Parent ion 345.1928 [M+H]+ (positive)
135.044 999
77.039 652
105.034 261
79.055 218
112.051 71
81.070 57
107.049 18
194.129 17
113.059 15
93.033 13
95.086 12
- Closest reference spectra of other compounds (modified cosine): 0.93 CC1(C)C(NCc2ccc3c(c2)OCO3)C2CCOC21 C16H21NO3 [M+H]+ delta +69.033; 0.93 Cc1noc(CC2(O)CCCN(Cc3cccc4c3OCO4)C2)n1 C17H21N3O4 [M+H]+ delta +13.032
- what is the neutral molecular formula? C18H24N4O3
- Main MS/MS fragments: 135.044 C8H7O2+, 105.034 C7H5O+, 77.039 C6H5+
- Write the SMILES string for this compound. C1CCCC(Cc2n[nH]c(=O)n2C)C1NCc1cccc2c1OCO2
- MS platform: Bruker timsTOF Pro 2
- CE: 60 eV
- Collision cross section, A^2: 182.1
